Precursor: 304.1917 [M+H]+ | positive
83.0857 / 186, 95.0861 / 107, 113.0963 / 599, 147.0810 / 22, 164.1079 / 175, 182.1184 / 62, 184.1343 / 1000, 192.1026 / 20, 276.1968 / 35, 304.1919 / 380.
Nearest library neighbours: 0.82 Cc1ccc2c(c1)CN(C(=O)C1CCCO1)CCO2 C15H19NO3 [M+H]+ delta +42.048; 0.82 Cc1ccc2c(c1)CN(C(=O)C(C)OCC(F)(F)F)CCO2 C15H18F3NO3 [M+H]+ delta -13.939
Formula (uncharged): C18H25NO3
Give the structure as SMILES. Cc1ccc2c(c1)CN(C(=O)C1OCCC1C(C)C)CCO2
Which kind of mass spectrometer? Bruker timsTOF Pro 2
CE: 20/40/60 eV combined
Collision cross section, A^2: 168.8
